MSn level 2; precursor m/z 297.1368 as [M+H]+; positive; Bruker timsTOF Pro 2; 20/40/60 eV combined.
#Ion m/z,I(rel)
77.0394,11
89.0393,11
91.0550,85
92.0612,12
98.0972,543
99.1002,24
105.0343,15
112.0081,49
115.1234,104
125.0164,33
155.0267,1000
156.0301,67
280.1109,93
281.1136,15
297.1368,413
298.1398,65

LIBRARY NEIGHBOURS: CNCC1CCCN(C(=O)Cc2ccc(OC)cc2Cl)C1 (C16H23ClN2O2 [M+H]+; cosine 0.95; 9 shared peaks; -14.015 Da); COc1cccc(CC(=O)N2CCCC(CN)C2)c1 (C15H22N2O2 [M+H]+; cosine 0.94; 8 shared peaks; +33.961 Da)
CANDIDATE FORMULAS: C15H21ClN2O2 (+1.2 ppm), C13H25FO2S2 (+5.1 ppm), C16H16N4O2 (+7.4 ppm), C10H21FN4O3S (-7.8 ppm); 29 CHNOPSFCl formulas within 10 ppm
FORMULA: C15H21ClN2O2
FRAGMENTS: 280.1109 C15H19ClNO2+; 155.0267 C8H8ClO+; 115.1234 C6H15N2+; 98.0972 C6H12N+; 91.0550 C7H7+
DIAGNOSTIC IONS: 125.0164 = chlorobenzyl, 91.0550 = benzyl/tropylium
RDBE: 6
SMILES: C1CN(C(=O)Cc2ccc(OC)cc2Cl)C(C)CC1N
